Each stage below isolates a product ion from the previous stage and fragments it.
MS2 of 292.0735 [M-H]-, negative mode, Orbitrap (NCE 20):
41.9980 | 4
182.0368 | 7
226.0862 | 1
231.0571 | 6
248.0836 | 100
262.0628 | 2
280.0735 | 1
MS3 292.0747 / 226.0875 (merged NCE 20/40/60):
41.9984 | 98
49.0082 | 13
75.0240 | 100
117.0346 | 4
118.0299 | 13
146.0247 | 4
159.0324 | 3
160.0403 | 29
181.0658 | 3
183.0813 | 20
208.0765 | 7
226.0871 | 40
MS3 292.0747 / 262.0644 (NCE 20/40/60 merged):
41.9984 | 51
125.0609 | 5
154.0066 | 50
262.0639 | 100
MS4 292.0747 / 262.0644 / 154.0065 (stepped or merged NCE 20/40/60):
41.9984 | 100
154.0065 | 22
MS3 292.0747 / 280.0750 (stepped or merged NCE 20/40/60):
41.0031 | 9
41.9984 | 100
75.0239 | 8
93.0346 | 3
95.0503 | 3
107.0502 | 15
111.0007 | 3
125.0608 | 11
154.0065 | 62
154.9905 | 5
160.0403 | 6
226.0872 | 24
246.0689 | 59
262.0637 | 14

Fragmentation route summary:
C15H15ClNO3-, minus CH3ClO gives C14H12NO2-
C15H15ClNO3-, minus CH2O gives C14H13ClNO2-, minus C7H8O gives C7H5ClNO-
C15H15ClNO3-, minus C gives C14H15ClNO3-
Formula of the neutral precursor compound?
C15H16ClNO3
What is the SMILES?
c1cc(C(NC(=O)CC2C=CCC2)C(=O)O)ccc1Cl
